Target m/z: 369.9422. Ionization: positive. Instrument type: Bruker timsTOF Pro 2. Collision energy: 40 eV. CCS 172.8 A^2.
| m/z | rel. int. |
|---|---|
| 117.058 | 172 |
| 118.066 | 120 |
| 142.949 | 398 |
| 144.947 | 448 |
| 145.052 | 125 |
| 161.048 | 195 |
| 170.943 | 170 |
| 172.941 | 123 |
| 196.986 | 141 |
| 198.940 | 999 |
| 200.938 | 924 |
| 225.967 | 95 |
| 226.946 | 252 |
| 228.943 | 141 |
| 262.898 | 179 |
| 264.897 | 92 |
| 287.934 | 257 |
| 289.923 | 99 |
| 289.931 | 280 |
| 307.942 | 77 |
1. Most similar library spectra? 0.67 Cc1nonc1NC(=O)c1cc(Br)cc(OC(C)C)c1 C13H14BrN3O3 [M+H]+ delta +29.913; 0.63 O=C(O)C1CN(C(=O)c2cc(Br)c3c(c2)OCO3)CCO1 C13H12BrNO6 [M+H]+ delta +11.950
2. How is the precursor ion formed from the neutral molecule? [M+H]+
3. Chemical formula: C10H12BrNO5S2
4. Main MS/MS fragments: 307.942 C9H11BrNO2S2+; 289.923 C9H7BrO4S+; 287.934 C9H7BrNO3S+; 262.898 C7H4BrO4S+; 198.940 C7H4BrO2+
5. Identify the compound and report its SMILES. CS(=O)CCNS(=O)(=O)c1cc(Br)cc(C(=O)O)c1
